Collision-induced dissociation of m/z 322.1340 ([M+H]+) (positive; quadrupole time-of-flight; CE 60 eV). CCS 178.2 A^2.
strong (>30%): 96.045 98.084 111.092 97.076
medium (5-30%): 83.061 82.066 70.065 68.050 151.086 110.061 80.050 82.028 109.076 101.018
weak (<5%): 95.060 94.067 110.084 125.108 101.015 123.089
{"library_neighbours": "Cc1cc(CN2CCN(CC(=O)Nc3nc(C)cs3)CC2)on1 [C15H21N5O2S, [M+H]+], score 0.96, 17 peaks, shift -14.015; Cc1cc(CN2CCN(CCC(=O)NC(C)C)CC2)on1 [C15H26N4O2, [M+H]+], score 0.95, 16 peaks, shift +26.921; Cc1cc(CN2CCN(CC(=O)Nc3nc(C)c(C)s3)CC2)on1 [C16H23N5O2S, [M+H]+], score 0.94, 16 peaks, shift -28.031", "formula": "C14H19N5O2S", "fragments": "111.092 C6H11N2+; 98.084 C5H10N2+; 96.045 C5H6NO+", "smiles": "o1nc(C)cc1CN1CCN(CC(=O)Nc2nccs2)CC1"}
